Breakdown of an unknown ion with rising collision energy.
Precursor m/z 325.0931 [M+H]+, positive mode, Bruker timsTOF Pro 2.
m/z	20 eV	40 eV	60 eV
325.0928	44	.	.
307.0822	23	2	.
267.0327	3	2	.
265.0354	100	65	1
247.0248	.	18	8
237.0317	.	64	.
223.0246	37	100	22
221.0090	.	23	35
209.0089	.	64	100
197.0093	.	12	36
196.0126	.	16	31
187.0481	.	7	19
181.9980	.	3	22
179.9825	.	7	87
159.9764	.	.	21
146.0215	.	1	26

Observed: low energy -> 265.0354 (C10H9ClF3N2O+) base peak; high energy -> 209.0089 (C7H5ClF3N2+) base peak.
1. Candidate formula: C13H16ClF3N2O2
2. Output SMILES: c1nc(N2CCOCC2CC(C)O)c(Cl)cc1C(F)(F)F
